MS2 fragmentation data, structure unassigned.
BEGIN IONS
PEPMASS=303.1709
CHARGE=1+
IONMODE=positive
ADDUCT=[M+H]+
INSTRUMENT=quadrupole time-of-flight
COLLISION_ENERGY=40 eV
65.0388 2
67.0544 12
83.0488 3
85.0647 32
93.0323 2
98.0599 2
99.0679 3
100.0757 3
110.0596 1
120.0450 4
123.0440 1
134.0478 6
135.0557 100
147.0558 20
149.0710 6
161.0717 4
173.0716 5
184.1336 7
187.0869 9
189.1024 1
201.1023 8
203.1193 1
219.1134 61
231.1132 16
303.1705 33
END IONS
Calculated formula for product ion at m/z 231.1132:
C13H15N2O2+
For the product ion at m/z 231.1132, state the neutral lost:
C4H8O
Suggest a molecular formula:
C17H22N2O3
Rings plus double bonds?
8
Please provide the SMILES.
c1ccc2oc(N(CC3CCCO3)CC3CCCO3)nc2c1
Identify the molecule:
N,N-bis[(oxolan-2-yl)methyl]-1,3-benzoxazol-2-amine
